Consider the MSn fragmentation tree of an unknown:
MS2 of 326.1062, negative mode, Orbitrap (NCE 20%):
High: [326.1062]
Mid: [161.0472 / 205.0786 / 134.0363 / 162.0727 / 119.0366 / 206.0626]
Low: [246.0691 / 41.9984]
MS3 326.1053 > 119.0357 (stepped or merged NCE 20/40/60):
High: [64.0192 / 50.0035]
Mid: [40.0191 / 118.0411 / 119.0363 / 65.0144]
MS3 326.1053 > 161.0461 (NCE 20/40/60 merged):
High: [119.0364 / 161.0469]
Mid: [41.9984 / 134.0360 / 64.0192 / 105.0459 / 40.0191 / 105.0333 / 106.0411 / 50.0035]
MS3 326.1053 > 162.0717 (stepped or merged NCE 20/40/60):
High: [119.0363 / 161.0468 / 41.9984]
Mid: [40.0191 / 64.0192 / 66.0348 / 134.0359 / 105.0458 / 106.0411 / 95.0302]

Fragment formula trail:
C16H13FN5O2- -(C11H10FNO2)-> C5H3N4-
C16H13FN5O2- -(C9H8FNO)-> C7H5N4O-
C16H13FN5O2- -(C6H4N4O2)-> C10H9FN-
adduct: [M-H]-
formula: C16H14FN5O2
name: N-[1-(4-FLUOROPHENYL)ETHYL]-2-[5-(PYRAZIN-2-YL)-1,3,4-OXADIAZOL-2-YL]ACETAMIDE
smiles: CC(NC(=O)Cc1nnc(-c2cnccn2)o1)c1ccc(F)cc1
